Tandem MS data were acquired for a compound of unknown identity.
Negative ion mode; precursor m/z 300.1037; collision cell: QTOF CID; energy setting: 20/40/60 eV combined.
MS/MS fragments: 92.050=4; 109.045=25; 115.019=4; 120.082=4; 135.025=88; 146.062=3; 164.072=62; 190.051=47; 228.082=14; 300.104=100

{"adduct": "[M-H]-", "neutral_mass": "301.1114", "fragments": "190.051 C10H8NO3-; 164.072 C9H10NO2-; 135.025 C8H4FO-", "formula": "C17H16FNO3", "groups": "carboxylic acid, amide, benzene ring, aryl fluoride", "name": "3-{4-[2-(3-fluorophenyl)acetamido]phenyl}propanoic acid", "smiles": "O=C(O)CCc1ccc(NC(=O)Cc2cccc(F)c2)cc1"}
